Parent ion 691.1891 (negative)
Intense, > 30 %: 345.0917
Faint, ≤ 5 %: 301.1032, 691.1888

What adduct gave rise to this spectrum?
[2M-H]-
Deduce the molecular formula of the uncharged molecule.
C17H18N2O4S
Instrument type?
Bruker timsTOF Pro 2
Energy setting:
20 eV
Collision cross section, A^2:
243.8
